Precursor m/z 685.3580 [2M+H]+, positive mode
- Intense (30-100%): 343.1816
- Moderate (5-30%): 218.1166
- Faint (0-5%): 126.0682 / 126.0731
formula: C20H23FN2O2
fragments: 343.1816 C20H24FN2O2+, 218.1166 C13H16NO2+
smiles: c1cc(C(C)(C)C)ccc1C(=O)NCC(=O)NCc1ccc(F)cc1
name: 2-[(4-tert-butylphenyl)formamido]-N-[(4-fluorophenyl)methyl]acetamide
instrument: Bruker timsTOF Pro 2
collision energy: 20 eV
ccs: 265.8
